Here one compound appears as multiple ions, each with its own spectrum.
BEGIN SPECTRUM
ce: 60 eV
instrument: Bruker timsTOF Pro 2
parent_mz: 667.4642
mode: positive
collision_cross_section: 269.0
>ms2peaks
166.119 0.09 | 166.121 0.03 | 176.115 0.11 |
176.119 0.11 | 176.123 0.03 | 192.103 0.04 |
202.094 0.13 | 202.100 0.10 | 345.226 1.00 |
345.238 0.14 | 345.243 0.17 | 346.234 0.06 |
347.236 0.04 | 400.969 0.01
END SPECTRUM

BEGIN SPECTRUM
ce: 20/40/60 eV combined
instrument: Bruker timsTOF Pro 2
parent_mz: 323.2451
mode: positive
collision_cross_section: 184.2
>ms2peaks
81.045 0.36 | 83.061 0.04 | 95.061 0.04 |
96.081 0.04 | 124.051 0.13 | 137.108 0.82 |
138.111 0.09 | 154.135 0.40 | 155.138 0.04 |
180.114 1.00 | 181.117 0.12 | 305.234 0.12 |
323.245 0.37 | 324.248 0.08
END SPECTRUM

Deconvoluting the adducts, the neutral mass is 322.2375 from 667.4642 as [2M+Na]+, 322.2378 from 323.2451 as [M+H]+.
1. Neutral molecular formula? C17H30N4O2
2. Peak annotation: from the [M+H]+ precursor, 180.114 C9H14N3O+; 154.135 C8H16N3+; 137.108 C8H13N2+; 124.051 C5H6N3O+; 81.045 C4H5N2+
3. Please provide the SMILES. C(=O)(NCc1nccn1CC(C)C)NCC1(O)CCCCCC1
